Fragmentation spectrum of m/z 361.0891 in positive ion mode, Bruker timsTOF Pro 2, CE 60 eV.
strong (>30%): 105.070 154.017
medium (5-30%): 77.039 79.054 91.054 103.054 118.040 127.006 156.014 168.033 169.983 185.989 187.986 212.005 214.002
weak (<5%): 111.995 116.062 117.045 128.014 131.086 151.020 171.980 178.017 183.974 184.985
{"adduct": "[M+H]+", "neutral_mass": "360.0812", "candidate_formulas": "C9H19Cl2FN8S (+1.0 ppm), C17H17ClN4OS (+1.8 ppm), C9H15F3N6O4S (-2.6 ppm), C16H18F2O5S (-6.9 ppm); 134 CHNOPSFCl formulas within 10 ppm", "formula": "C17H17ClN4OS", "diagnostic_ions": "91.054 = benzyl/tropylium, 77.039 = phenyl", "groups": "amide, thioether, benzene ring, pyridine, imidazole, aryl chloride", "smiles": "CC(Sc1nc2cc(Cl)cnc2[nH]1)C(=O)NCCc1ccccc1"}
